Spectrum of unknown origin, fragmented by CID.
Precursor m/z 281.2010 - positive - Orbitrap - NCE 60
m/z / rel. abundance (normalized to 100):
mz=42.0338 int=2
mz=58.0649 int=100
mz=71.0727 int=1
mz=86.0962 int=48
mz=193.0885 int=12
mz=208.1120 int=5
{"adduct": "[M+H]+", "formula": "C19H24N2", "groups": "tertiary amine, aniline nitrogen, benzene ring", "smiles": "CN(C)CCCN1c2ccccc2CCc2ccccc21", "name": "imipramine"}
